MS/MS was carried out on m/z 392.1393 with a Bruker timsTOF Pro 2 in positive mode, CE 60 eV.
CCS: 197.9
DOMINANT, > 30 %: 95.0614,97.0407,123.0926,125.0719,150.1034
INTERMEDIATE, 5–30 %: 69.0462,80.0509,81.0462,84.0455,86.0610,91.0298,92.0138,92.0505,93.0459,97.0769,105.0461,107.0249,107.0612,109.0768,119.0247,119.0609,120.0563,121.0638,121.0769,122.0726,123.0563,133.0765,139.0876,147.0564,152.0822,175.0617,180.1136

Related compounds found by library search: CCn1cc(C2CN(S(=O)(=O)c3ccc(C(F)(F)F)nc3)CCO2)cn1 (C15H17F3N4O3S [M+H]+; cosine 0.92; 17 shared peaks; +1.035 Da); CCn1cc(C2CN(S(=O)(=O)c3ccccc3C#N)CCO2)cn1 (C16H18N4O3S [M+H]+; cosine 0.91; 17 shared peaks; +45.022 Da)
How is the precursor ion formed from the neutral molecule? [M+H]+
Formula: C17H21N5O4S
MS2 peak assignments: 150.1034 C8H12N3+, 125.0719 C6H9N2O+, 123.0926 C7H11N2+, 122.0726 C6H8N3+, 107.0612 C6H7N2+, 97.0769 C5H9N2+, 97.0407 C4H5N2O+, 95.0614 C5H7N2+
Report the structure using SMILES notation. CCc1noc2ncc(S(=O)(=O)N3CCOC(c4cnn(CC)c4)C3)cc12
